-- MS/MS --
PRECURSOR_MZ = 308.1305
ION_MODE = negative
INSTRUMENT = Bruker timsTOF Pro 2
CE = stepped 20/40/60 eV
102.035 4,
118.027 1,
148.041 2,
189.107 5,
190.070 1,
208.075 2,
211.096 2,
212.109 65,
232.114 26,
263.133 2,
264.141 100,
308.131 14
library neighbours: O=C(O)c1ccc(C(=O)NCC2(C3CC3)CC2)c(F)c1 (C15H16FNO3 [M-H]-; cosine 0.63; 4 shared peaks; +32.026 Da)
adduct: [M-H]-
neutral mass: 309.1376
candidate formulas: C16H20FNO4 (+0.5 ppm), C13H25Cl2N3O (+1.0 ppm), C11H21ClFN5O2 (+3.2 ppm), C11H20F5NO3 (+4.7 ppm), C14H28ClNS2 (+8.4 ppm); 30 CHNOPSFCl formulas within 10 ppm
formula: C16H20FNO4
precursor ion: C16H19FNO4-
smiles: COC1(C(=O)Nc2ccc(CC(=O)O)c(F)c2)CCCCC1
name: 2-[2-fluoro-4-(1-methoxycyclohexaneamido)phenyl]acetic acid
